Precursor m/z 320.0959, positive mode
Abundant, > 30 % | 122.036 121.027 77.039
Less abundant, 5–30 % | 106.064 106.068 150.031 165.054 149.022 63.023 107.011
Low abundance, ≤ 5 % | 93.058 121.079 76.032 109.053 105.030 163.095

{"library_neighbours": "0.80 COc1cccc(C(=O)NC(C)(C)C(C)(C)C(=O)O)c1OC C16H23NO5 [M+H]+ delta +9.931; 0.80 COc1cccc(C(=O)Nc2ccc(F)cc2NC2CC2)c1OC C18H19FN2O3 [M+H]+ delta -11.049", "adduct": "[M+H]+", "formula": "C16H17NO4S", "fragments": "122.036 C7H6O2+, 121.027 C7H5O2+, 77.039 C6H5+", "diagnostic_ions": "77.039 = phenyl", "name": "3-[ethyl(phenyl)sulfamoyl]-4-methylbenzoic acid", "smiles": "CCN(c1ccccc1)S(=O)(=O)c1cc(C(=O)O)ccc1C", "instrument": "Bruker timsTOF Pro 2", "collision_energy": "60 eV", "ccs": "172.7"}
